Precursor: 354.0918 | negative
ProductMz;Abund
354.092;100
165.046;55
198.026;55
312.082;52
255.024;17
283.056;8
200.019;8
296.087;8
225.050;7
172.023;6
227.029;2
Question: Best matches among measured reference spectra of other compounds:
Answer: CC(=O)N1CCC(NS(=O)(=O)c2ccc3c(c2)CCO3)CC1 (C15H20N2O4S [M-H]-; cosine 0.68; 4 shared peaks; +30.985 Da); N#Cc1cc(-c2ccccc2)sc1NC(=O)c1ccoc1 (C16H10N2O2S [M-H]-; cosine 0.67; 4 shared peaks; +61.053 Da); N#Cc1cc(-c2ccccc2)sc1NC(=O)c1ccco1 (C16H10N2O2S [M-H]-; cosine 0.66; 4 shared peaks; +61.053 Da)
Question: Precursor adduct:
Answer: [M-H]-
Question: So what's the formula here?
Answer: C18H17N3O3S
Question: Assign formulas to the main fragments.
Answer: 312.082 C16H14N3O2S-, 255.024 C13H7N2O2S-, 198.026 C11H6N2S-
Question: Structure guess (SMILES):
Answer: CC(=O)N1CC(OCC(=O)Nc2sc(-c3ccccc3)cc2C#N)C1
Question: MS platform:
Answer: Bruker timsTOF Pro 2
Question: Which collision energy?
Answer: 20/40/60 eV combined
Question: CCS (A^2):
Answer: 187.6
